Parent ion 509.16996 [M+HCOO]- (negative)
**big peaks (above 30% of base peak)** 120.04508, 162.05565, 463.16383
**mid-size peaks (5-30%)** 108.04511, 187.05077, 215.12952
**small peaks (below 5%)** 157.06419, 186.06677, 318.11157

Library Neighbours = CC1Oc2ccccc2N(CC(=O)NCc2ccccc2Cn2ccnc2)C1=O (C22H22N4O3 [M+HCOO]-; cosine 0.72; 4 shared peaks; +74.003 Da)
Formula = C24H25ClN6O2
Smiles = C=CC(=O)Nc1cccc(Oc2nc(Nc3ccc(N4CCN(C)CC4)cc3)ncc2Cl)c1
Instrument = Orbitrap ID-X
Collision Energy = merged NCE 15/20/60
